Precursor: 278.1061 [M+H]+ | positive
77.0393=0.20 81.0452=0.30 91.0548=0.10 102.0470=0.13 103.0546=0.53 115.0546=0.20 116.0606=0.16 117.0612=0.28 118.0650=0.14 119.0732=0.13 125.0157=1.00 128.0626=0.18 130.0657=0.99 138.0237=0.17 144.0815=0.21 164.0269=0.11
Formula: C14H16ClN3O
Key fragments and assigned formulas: 144.0815 C10H10N+; 130.0657 C9H8N+; 128.0626 C10H8+; 125.0157 C7H6Cl+; 115.0546 C9H7+; 103.0546 C8H7+; 81.0452 C4H5N2+; 77.0393 C6H5+
Q: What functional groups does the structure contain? tertiary amine, benzene ring, morpholine, imidazole, aryl chloride
Suggested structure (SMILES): Clc1ccc(C2CN(Cc3ncc[nH]3)CCO2)cc1
Instrument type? Bruker timsTOF Pro 2
Collision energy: 60 eV
CCS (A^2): 167.1
